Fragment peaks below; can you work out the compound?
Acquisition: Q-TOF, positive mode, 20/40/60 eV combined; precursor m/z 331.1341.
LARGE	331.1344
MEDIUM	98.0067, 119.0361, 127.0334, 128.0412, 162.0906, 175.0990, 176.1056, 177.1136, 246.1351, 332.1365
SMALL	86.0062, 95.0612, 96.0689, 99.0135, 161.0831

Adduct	[M+H]+
Formula	C15H18N6OS
Smiles	N(C)(Cc1ccns1)C(=O)c1cc(C(C)(C)C)n2ncnc2n1
